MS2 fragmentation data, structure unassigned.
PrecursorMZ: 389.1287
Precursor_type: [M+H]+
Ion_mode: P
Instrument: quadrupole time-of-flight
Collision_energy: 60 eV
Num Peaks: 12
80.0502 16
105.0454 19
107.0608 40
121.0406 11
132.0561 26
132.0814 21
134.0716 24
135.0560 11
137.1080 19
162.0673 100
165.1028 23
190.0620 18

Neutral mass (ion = [M+H]+): 389.1287 - 1.0073 = 388.1214 Da.
Of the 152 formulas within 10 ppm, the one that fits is C18H20N4O4S (+2.3 ppm, RDBE 11).
Interpreting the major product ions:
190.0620 C9H8N3O2+, loss of C9H13NO2S
162.0673 C8H8N3O+, loss of C10H13NO3S
134.0716 C7H8N3+, loss of C11H13NO4S
132.0814 C9H10N+, loss of C9H11N3O4S
132.0561 C7H6N3+, loss of C11H15NO4S
107.0608 C6H7N2+, loss of C12H14N2O4S
105.0454 C6H5N2+, loss of C12H16N2O4S
Cleavage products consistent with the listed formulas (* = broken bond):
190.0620 *C(=O)Cn1cnc2c(c1=O)CCN(*)C2
162.0673 *Cn1cnc2c(c1=O)CCN(*)C2
Hence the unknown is CS(=O)(=O)N1CCc2c(ncn(CC(=O)N3CCc4ccccc43)c2=O)C1, corresponding to C18H20N4O4S.
